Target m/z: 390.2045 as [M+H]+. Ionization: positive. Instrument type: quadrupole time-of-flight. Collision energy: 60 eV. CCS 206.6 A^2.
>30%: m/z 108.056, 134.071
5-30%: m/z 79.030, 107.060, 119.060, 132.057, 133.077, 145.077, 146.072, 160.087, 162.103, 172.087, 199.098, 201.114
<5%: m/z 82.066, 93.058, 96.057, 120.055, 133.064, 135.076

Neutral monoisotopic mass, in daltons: 389.1964. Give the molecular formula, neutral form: C21H23N7O. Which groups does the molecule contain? amide; benzene ring; piperidine. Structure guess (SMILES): O=C(Nc1ccc(-c2nc(C3CC3)n[nH]2)cc1)C1CCN(c2cnccn2)CC1. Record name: N-[4-(3-cyclopropyl-1H-1,2,4-triazol-5-yl)phenyl]-1-(pyrazin-2-yl)piperidine-4-carboxamide.
